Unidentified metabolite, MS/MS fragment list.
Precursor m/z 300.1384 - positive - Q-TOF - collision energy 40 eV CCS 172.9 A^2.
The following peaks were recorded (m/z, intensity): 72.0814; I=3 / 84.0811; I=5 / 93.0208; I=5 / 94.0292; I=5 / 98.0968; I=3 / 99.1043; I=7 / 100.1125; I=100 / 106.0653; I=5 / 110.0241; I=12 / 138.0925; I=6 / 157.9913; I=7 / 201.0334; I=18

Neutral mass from [M+H]+: 300.1384 - 1.0073 = 299.1311 Da.
Formula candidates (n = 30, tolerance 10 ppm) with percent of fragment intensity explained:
C13H19ClFN5 -0.6 ppm, 97%
C11H15F2N7O +1.7 ppm, 96%
C13H21N3O3S +2.5 ppm, 100%
C8H22ClN7OS +5.4 ppm, 91%
C14H22NO4P +8.3 ppm, 96%
C13H21N3O3S was retained as the molecular formula: +2.5 ppm, RDBE 5, best fragment agreement.
The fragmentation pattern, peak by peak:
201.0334 C7H9N2O3S+, loss of C6H13N
157.9913 C5H4NO3S+, loss of C8H18N2
100.1125 C6H14N+, loss of C7H8N2O3S
99.1043 C6H13N+, loss of C7H9N2O3S
93.0208 C5H3NO+, loss of C8H19N2O2S
Substructure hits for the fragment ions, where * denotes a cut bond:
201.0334 *C(=O)c1cc(S(=O)(=O)N(C)C)c[nH]1
157.9913 *C(=O)c1cc(S(*)(=O)=O)c[nH]1
100.1125 *N(CC)CC(=C)C
99.1043 *N(CC)CC(=C)C
On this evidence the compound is 4-(dimethylsulfamoyl)-N-ethyl-N-(2-methylprop-2-en-1-yl)-1H-pyrrole-2-carboxamide (C13H21N3O3S), SMILES N(C)(C)S(=O)(=O)c1c[nH]c(C(=O)N(CC)CC(=C)C)c1.
